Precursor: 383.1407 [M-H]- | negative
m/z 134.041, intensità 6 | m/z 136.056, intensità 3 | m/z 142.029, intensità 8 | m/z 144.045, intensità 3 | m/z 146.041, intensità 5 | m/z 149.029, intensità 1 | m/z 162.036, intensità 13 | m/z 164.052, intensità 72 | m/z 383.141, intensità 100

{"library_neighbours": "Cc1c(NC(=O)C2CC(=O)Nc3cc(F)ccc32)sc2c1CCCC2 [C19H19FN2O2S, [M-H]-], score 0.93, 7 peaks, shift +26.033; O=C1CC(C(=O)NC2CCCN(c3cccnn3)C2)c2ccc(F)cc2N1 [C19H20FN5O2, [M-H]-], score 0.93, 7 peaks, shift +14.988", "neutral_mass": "384.1485", "formula": "C21H21FN2O4", "fragments": "164.052 C9H7FNO-; 162.036 C9H5FNO-; 146.041 C9H5FN-; 142.029 C9H4NO-; 134.041 C8H5FN-", "rdbe": "12", "smiles": "CN(Cc1ccc(C(=O)O)cc1)C(=O)CCN1C(=O)CCc2cc(F)ccc21", "instrument": "Bruker timsTOF Pro 2", "collision_energy": "stepped 20/40/60 eV", "ccs": "198.1"}
